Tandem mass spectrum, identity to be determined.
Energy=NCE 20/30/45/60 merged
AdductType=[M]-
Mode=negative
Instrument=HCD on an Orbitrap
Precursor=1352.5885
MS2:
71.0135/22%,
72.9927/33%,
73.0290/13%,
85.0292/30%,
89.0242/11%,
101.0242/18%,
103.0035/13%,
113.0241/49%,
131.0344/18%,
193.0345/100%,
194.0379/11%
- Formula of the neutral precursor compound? C62H96O32
- Top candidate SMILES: CC(=O)OC1C(C)OC(OC(=O)C23CCC4(C)C(=CCC5C6(C)CC(O)C(OC7OC(C(=O)O)C(O)C(O)C7O)C(C)(C(=O)O)C6CCC54C)C2CC(C)(C)CC3O)C(OC2OC(C)C(O)C(OC3OC(CO)C(O)C(O)C3O)C2O)C1OC1OC(CO)C(O)C(O)C1O
